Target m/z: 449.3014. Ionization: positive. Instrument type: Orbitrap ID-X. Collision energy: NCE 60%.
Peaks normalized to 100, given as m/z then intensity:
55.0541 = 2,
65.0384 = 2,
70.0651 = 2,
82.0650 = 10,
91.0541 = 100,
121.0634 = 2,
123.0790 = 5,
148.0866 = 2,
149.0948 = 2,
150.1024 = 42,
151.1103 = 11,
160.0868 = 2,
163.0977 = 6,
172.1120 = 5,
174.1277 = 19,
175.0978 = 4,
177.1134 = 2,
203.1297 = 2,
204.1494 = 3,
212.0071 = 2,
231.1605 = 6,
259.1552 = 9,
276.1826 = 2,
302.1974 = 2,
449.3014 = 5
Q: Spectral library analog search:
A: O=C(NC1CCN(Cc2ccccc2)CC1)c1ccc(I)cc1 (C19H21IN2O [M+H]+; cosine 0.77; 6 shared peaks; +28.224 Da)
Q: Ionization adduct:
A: [M+H]+
Q: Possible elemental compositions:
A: C18H40N8O3S (-0.6 ppm), C23H42F2N2O2S (+1.4 ppm), C26H36N6O (-2.1 ppm), C18H38ClFN10 (-2.7 ppm); 28 CHNOPSFCl formulas within 5 ppm
Q: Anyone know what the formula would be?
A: C26H36N6O
Q: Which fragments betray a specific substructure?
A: 91.0541 = benzyl/tropylium
Q: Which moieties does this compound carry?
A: amide, tertiary amine, benzene ring, piperidine, pyrrolidine, pyrimidine
Q: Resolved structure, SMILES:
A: O=C(NC1CCN(Cc2ccccc2)CC1)C1CCN(c2cncnc2N2CCCC2)CC1
Q: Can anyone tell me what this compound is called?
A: N-(1-BENZYLPIPERIDIN-4-YL)-1-[4-(PYRROLIDIN-1-YL)PYRIMIDIN-5-YL]PIPERIDINE-4-CARBOXAMIDE
